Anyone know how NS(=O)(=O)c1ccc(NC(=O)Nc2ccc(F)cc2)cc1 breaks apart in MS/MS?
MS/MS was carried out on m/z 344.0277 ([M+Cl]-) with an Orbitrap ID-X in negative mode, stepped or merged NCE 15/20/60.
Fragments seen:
Major, over 30% at m/z 78.9730 [HNO2S-]; 171.0229; 308.0499 [C13H11FN3O3S-].
Moderate, 5 to 30% at m/z 77.9651 [NO2S-]; 92.0502 [C6H6N-].
Minor, up to 5% at m/z 93.9601; 344.0264.
